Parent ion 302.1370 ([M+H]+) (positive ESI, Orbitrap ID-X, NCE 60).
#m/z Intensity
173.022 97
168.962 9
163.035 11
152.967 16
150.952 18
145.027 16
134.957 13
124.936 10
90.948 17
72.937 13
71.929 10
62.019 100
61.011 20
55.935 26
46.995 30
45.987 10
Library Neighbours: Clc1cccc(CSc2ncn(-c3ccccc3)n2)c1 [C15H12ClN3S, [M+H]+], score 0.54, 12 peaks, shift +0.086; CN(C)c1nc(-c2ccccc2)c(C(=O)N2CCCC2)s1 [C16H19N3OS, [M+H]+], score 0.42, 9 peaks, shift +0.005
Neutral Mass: 301.1290
Formula: C15H18F3NO2
